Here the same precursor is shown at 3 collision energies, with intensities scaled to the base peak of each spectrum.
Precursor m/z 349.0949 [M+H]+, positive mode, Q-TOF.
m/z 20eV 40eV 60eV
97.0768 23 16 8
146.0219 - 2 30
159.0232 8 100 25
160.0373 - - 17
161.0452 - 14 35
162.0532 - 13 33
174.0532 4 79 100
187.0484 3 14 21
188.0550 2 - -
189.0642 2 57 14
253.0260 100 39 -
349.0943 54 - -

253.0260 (C8H8F3N2O2S+) is most intense at low collision energy but is overtaken by 174.0532 (C8H7F3N+) at high collision energy.
1. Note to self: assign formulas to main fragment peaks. 253.0260 C8H8F3N2O2S+; 189.0642 C8H8F3N2+; 187.0484 C8H6F3N2+; 174.0532 C8H7F3N+; 162.0532 C7H7F3N+; 160.0373 C7H5F3N+; 146.0219 C6H3F3N+; 97.0768 C5H9N2+
2. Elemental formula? C13H15F3N4O2S
3. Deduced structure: C(Cc1cc(C(F)(F)F)ccn1)NS(=O)(=O)c1cnn(CC)c1
